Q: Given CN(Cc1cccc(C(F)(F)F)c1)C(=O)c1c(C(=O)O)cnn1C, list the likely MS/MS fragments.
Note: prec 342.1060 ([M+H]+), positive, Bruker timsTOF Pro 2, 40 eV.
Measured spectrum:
| m/z | rel. int. |
|---|---|
| 159.042 | 100 |
| 137.040 | 15 |
| 157.046 | 10 |
| 141.052 | 5 |
| 221.091 | 4 |
| 166.059 | 3 |
| 137.035 | 2 |
CCS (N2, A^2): 167.5
